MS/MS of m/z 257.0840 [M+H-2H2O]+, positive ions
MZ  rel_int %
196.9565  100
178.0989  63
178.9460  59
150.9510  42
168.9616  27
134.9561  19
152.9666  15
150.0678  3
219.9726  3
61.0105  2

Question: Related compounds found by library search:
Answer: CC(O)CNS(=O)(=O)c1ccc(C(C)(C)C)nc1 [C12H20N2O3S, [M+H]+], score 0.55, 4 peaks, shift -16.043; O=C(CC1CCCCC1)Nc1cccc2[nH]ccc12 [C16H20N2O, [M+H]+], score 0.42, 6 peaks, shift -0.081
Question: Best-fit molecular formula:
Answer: C15H17ClN2O2
Question: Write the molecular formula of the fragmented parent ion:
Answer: C15H14ClN2+
Question: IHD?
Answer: 8
Question: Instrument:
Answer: Orbitrap ID-X
Question: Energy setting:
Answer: NCE 20
